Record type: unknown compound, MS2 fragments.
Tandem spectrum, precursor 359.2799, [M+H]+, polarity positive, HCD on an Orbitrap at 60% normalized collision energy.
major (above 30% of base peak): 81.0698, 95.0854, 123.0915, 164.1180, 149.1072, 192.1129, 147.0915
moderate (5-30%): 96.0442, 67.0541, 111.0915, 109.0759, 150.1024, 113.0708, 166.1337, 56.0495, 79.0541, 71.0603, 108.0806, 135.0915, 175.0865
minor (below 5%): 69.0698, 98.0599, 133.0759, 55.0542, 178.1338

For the [M+H]+ case the neutral comes to 359.2799 - 1.0073 = 358.2726 Da.
Neutral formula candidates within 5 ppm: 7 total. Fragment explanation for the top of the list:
C21H34N4O -1.8 ppm, 100%
C14H31FN10 +2.5 ppm, 78%
C18H35FN4O2 -5.0 ppm, 69%
Evidence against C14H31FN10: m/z 96.0442 is matched only by C5H6NO+ from C21H34N4O.
In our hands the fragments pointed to C21H34N4O: -1.8 ppm, RDBE 7.
Main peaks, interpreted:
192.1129 C10H14N3O+, loss of C11H21N
164.1180 C9H14N3+, loss of C12H21NO
149.1072 C9H13N2+, loss of C12H22N2O
147.0915 C9H11N2+, loss of C12H24N2O
123.0915 C7H11N2+, loss of C14H24N2O
95.0854 C7H11+, loss of C14H24N4O
81.0698 C6H9+, loss of C15H26N4O
Observed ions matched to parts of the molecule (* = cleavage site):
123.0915 *C(*)c1c(C)nn(C)c1C
Best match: Cc1nn(C)c(C)c1C1C(NC2CCC3(CCCC3)CC2)CC(=O)N1C [C21H34N4O]
